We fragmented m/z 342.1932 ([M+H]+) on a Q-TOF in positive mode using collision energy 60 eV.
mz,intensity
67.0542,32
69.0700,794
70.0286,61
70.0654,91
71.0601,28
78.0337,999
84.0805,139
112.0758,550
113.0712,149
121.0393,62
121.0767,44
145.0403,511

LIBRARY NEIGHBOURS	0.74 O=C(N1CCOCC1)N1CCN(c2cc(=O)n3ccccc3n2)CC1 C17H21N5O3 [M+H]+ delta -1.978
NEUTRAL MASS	341.1852
FORMULA	C18H23N5O2
FRAGMENTS	112.0758 C6H10NO+, 78.0337 C5H4N+, 69.0700 C5H9+
DIAGNOSTIC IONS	84.0805 = tetrahydropyridinium (piperidine type)
SMILES	O=C(N1CCCCC1)N1CCN(c2cc(=O)n3ccccc3n2)CC1
